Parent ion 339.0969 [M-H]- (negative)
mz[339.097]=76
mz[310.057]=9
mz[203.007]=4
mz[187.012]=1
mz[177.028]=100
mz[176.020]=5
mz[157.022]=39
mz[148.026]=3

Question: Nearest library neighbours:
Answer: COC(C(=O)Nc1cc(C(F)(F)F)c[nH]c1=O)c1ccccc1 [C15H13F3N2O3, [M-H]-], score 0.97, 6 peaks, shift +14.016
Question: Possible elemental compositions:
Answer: C11H21N2O8P (+1.8 ppm), C16H15F3N2O3 (+2.1 ppm), C12H22FN2O4PS (+5.8 ppm); 90 CHNOPSFCl formulas within 10 ppm
Question: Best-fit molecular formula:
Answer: C16H15F3N2O3
Question: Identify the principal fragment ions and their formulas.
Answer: 310.057 C14H9F3N2O3-, 177.028 C6H4F3N2O-, 157.022 C6H3F2N2O-
Question: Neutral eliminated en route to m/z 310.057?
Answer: C2H5
Question: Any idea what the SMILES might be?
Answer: CCOC(C(=O)Nc1cc(C(F)(F)F)c[nH]c1=O)c1ccccc1
Question: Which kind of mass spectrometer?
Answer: Bruker timsTOF Pro 2
Question: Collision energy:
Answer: 20/40/60 eV combined
Question: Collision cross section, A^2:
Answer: 179.1
